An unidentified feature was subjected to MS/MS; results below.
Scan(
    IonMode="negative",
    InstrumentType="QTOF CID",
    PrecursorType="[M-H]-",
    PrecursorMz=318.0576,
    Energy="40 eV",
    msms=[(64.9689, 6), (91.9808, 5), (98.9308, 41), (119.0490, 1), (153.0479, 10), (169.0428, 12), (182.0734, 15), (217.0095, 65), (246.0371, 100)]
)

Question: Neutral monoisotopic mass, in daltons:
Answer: 319.0645
Question: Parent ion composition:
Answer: C13H17ClNO4S-
Question: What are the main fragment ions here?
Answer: 246.0371 C10H13ClNO2S-, 217.0095 C9H10ClO2S-, 153.0479 C9H10Cl-, 91.9808 CH2NO2S-, 64.9689 HO2S-
Question: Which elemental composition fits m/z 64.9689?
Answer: HO2S-
Question: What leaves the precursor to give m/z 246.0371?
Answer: C3H4O2
Question: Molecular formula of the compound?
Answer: C13H18ClNO4S
Question: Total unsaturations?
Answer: 5
Question: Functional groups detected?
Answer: carboxylic acid, sulfonamide, benzene ring, aryl chloride
Question: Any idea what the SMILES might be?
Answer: CC(C)c1ccc(Cl)c(S(=O)(=O)N(C)C(C)C(=O)O)c1
Question: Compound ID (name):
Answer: 2-[N-methyl-2-chloro-5-(propan-2-yl)benzenesulfonamido]propanoic acid
